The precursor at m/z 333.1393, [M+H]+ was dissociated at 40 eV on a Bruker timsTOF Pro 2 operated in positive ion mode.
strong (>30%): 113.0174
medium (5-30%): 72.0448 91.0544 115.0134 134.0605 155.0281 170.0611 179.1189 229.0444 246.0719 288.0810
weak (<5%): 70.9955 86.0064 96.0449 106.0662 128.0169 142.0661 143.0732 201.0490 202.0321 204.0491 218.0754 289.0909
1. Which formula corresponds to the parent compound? C16H20N4O2S
2. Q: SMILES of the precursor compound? c1(CNc2ccc(C(=O)N(C)C)c(C)c2)csc(NC(C)=O)n1
